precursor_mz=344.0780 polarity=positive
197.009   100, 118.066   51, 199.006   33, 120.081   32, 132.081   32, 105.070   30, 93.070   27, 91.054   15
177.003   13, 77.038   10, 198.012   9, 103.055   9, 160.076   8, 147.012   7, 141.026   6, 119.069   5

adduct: [M+H-H2O]+
neutral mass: 361.0805
formula: C15H15ClF3N3O2
fragments: 197.009 C6H5ClF3N2+; 132.081 C9H10N+; 120.081 C8H10N+; 118.066 C8H8N+; 105.070 C8H9+
smiles: Cc1c(Cl)c(C(F)(F)F)nn1CC(=O)NCc1ccccc1CO
instrument: Bruker timsTOF Pro 2
collision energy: 40 eV
ccs: 173.1
